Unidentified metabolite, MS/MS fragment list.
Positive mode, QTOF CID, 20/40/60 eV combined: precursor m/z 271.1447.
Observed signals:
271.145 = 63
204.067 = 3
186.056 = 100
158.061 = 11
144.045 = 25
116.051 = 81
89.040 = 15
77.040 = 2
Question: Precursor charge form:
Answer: [M+H]+
Question: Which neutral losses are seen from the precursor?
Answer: C5H11N (piperidine) to 186.056
Question: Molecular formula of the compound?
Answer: C16H18N2O2
Question: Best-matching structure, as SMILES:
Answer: Cc1oc(-c2ccccc2)nc1C(=O)N1CCCCC1
